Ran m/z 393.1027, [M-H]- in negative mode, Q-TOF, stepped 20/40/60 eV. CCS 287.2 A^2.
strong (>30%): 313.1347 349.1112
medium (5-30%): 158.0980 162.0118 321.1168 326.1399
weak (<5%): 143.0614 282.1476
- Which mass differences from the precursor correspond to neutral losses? CO2 (carbon dioxide) to 349.1112
- Determine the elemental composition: C22H19ClN2O3
- Give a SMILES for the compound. O=C(c1cc(Cl)cc2cccnc12)N1CCC(C(=O)O)(c2ccccc2)CC1
